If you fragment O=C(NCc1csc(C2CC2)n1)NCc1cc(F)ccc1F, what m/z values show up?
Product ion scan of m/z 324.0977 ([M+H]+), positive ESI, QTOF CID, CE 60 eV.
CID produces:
70.9954 425
101.0204 53
105.0581 23
107.0303 32
123.0142 28
127.0361 596
137.0299 24
138.0378 999
Ion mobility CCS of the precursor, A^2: 171.3
